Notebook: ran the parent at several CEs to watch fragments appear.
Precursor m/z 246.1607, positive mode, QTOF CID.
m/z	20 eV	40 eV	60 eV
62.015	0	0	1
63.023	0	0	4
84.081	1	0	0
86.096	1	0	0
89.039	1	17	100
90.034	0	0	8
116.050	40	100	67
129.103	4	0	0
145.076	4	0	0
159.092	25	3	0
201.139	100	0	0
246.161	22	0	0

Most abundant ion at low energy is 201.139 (C13H17N2+); at high energy it is 89.039 (C7H5+).
- Which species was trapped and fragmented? [M+H]+
- Which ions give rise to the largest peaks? 201.139 C13H17N2+; 159.092 C10H11N2+; 116.050 C8H6N+; 89.039 C7H5+
- Write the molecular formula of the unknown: C14H19N3O
- Which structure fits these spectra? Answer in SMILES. CCCCN(CC(N)=O)Cc1ccc(C#N)cc1
